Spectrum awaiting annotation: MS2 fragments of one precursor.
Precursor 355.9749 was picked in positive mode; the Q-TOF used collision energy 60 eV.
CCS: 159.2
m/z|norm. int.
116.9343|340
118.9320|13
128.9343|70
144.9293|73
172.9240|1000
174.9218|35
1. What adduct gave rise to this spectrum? [M+H]+
2. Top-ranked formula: C11H9BrF3NO4
3. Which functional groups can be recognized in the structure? carboxylic acid; amide; pyrrolidine; furan; trifluoromethyl; aryl bromide
4. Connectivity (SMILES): O=C(O)C1CN(C(=O)c2occc2Br)CC1C(F)(F)F
